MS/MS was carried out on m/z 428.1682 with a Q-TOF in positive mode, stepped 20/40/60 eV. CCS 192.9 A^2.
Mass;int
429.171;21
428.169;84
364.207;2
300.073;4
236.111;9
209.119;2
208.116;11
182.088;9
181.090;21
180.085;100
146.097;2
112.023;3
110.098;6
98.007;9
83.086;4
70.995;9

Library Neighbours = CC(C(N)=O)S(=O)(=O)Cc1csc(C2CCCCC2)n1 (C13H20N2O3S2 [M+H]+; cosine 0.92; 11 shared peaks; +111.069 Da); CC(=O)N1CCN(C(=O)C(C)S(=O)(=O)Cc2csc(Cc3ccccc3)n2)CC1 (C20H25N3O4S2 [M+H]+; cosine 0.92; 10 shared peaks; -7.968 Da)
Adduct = [M+H]+
Formula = C19H29N3O4S2
Fragments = 180.085 C10H14NS+; 110.098 C7H12N+; 98.007 C4H4NS+
Smiles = CC(=O)N1CCN(C(=O)C(C)S(=O)(=O)Cc2csc(C3CCCCC3)n2)CC1
